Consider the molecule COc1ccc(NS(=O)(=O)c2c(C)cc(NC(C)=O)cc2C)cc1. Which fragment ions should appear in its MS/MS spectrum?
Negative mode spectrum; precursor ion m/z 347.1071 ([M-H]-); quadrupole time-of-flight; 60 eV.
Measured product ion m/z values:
High (30-100%):
120.082 [C8H10N-]	162.092 [C10H12NO-]
Mid (5-30%):
78.034 [C5H4N-]	106.030 [C6H4NO-]
Low (0-5%):
137.030	208.043 [C10H10NO2S-]
CCS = 182.7
